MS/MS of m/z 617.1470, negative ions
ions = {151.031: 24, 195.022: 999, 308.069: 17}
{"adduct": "[2M-H]-", "neutral_mass": "309.0768", "formula": "C15H16ClNO4", "smiles": "O=C(O)C1COCCN1C(=O)C1CC1c1ccccc1Cl", "instrument": "Bruker timsTOF Pro 2", "collision_energy": "60 eV", "ccs": "233.9"}
